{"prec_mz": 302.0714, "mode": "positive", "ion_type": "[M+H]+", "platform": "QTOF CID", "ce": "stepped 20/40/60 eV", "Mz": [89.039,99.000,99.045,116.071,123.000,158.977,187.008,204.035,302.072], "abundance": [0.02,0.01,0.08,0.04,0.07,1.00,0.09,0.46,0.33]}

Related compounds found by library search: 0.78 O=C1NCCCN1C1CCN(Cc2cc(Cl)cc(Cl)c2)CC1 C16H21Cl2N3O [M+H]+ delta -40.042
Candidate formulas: C14H17Cl2NO2 (+1.6 ppm), C13H17ClNO3P (+2.2 ppm), C7H11ClF3N7O (-8.1 ppm), C14H12N3O3P (+8.3 ppm); 50 CHNOPSFCl formulas within 10 ppm
Molecular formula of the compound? C14H17Cl2NO2
Groups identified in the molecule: amide; benzene ring; aryl chloride
Proposed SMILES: O=C(NC(C)Cc1c(Cl)cccc1Cl)C1CCOC1
